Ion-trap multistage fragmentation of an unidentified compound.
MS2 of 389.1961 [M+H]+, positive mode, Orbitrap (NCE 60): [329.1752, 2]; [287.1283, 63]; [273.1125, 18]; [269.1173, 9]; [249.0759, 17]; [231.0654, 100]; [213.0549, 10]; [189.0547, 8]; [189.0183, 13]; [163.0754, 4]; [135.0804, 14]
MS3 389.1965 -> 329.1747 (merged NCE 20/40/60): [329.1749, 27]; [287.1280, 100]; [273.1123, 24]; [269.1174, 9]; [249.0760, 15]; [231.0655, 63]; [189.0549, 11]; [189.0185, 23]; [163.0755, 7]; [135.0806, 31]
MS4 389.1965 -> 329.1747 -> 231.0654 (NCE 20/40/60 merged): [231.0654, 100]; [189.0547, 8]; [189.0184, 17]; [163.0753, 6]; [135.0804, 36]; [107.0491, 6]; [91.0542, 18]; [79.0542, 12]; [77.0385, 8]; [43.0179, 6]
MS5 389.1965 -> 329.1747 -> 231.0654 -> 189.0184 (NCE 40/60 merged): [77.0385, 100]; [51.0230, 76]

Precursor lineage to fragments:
C22H29O6+ -(C2H4O2)-> C20H25O4+ -(C7H14)-> C13H11O4+ -(C3H6)-> C10H5O4+
1. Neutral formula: C22H28O6
2. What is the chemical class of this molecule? Organoheterocyclic compounds > Benzopyrans > 1-benzopyrans
3. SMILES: CCCC(CC(=O)O)c1c(O)c2c(c3c1OC(C)(C)C=C3)OC(C)C(C)C2=O
4. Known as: Calolongic acid
5. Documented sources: Calophyllum recedens, Calophyllum pinetorum and others
